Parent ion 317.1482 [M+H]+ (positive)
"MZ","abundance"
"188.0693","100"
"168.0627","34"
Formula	C15H19F3N2O2
Smiles	CC(C)(C(=O)NC1CC(CO)C1)c1cccc(C(F)(F)F)n1
Instrument	Bruker timsTOF Pro 2
Collision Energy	40 eV
